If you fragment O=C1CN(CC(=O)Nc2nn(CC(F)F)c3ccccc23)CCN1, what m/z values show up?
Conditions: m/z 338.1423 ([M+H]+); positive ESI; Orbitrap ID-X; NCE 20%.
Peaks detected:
73.0760:4[C3H9N2+] 85.0759:51[C4H9N2+] 113.0709:100[C5H9N2O+] 198.0840:3[C9H10F2N3+] 210.0840:30[C10H10F2N3+] 238.0789:3[C11H10F2N3O+] 310.1478:47[C14H18F2N5O+] 338.1424:20[C15H18F2N5O2+]
